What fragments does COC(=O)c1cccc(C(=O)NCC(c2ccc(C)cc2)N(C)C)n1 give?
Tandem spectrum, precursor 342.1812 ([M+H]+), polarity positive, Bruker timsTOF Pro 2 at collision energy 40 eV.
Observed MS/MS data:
Dominant [over 30%]	117.070 [C9H9+], 136.040 [C7H6NO2+], 219.093 [C15H11N2+]
Intermediate [5 to 30%]	105.070 [C8H9+], 115.055 [C9H7+], 164.035 [C8H6NO3+], 235.087 [C15H11N2O+], 279.114 [C17H15N2O2+]
Ion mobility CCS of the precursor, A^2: 188.4
